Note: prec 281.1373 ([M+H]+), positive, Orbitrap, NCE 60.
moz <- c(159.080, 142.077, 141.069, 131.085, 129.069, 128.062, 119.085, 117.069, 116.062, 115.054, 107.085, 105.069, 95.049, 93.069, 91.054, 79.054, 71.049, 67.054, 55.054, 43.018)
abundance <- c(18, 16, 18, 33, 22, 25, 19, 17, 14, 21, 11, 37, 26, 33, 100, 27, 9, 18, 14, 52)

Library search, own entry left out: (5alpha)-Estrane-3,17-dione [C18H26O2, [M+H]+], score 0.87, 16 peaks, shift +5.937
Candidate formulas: C10H21ClN4O3 (-0.7 ppm), C8H17FN6O4 (+1.8 ppm), C15H20O5 (-3.7 ppm), C11H16F4N4 (-3.9 ppm); 9 CHNOPSFCl formulas within 5 ppm
Which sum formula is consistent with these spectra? C15H20O5
Which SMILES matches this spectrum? C=C1C(=O)OC2OC3(C)CCC4C(C)CCC1C24OO3
Exam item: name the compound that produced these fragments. Artemisitene
